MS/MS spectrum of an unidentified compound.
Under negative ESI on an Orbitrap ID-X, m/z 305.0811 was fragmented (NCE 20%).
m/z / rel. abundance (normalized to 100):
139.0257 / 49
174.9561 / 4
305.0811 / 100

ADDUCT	[M-H]-
FORMULA	C14H15ClN4O2
SMILES	O=C(NCc1n[nH]c(=O)[nH]1)C1(c2cccc(Cl)c2)CCC1
